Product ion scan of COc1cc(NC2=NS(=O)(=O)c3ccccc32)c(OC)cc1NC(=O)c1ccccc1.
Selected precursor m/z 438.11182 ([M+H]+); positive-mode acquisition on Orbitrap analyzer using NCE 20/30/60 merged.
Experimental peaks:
30-100%: 105.03301 [C7H5O+]
5-30%: 95.04867, 438.11134 [C22H20N3O5S+], 77.03817 [C6H5+]
0-5%: 53.03828
